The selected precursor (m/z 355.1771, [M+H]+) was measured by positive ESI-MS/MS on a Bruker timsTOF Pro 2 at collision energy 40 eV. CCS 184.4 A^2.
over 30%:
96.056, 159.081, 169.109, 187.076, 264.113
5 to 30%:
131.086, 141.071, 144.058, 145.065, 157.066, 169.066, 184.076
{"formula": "C19H22N4O3", "groups": "amide, benzene ring, pyrazole", "smiles": "CN(C)C(=O)Cn1ccc(NC(=O)C2CC23CCOc2ccccc23)n1"}
